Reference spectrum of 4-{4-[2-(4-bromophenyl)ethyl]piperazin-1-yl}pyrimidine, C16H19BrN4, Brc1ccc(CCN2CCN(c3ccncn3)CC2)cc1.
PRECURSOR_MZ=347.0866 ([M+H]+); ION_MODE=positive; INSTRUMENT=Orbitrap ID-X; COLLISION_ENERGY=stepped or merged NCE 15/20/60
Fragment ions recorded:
44.0495 2, 81.0445 6, 95.0602 10, 104.0619 14, 108.0555 3, 122.0709 37, 123.0789 7, 124.0867 4, 148.0867 5, 150.1024 4, 182.9804 13, 347.0864 100.
